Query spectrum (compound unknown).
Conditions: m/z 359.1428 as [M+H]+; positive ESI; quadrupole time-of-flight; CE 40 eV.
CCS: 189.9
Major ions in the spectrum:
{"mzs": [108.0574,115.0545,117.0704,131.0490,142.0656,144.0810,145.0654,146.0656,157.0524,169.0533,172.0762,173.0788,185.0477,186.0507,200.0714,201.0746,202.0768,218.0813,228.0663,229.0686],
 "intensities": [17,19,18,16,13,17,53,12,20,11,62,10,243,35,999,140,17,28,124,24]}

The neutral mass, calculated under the [M+H]+ assumption, is 359.1428 - 1.0073 = 358.1355 Da.
formula_candidates=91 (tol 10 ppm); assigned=C19H22N2O3S; error=+1.1 ppm; rdbe=10
Sub-formulas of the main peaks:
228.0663 C13H10NO3+, loss of C6H13NS
200.0714 C12H10NO2+, loss of C7H13NOS
185.0477 C11H7NO2+, loss of C8H16NOS
172.0762 C11H10NO+, loss of C8H13NO2S
The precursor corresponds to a C19H22N2O3S species with structure c1cc(Oc2cccc(OC)c2)cnc1C(=O)N1CCC(SC)CC1.
